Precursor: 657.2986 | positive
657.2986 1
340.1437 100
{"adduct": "[2M+Na]+", "neutral_mass": "317.1540", "formula": "C17H20FN3O2", "precursor_ion": "C34H40F2N6NaO4+", "instrument": "Bruker timsTOF Pro 2", "collision_energy": "stepped 20/40/60 eV", "ccs": "245.1"}
